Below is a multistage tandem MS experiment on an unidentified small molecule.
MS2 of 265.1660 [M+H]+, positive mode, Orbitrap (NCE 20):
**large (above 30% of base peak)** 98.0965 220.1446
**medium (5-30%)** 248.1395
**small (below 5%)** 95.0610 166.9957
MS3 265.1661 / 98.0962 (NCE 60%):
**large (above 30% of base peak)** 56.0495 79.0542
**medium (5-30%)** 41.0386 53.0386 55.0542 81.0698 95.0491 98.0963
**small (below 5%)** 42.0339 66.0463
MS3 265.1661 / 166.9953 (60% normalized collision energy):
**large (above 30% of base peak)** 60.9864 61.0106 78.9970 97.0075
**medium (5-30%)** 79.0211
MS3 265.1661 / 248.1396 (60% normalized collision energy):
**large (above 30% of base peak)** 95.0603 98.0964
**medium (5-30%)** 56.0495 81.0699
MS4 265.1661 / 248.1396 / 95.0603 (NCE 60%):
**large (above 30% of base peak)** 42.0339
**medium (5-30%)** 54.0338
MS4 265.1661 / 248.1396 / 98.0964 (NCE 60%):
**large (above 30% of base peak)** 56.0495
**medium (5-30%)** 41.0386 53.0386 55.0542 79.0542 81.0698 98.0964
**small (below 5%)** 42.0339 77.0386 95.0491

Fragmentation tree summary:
C13H21N4O2+, minus C7H9N3O2 gives C6H12N+
C13H21N4O2+, minus H3N gives C13H18N3O2+, minus C8H11NO2 gives C5H7N2+
C13H21N4O2+, minus H3N gives C13H18N3O2+, minus C7H6N2O2 gives C6H12N+
1. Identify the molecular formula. C13H20N4O2
2. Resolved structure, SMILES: Cn1cc(CC(=O)NC2(C(N)=O)CCCCC2)cn1
